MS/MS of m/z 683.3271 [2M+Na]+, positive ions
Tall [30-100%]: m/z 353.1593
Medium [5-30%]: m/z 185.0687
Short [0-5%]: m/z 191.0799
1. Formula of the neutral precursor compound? C17H22N4O3
2. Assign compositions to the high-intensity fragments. 353.1593 C17H22N4NaO3+; 191.0799 C8H12N2NaO2+; 185.0687 C9H10N2NaO+
3. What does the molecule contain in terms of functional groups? amide, lactam, pyridine
4. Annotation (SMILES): CCc1cccc(C(=O)N2CC(N3CC(C(=O)NC)CC3=O)C2)n1
5. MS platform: Bruker timsTOF Pro 2
6. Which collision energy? 20/40/60 eV combined
7. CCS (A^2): 253.5
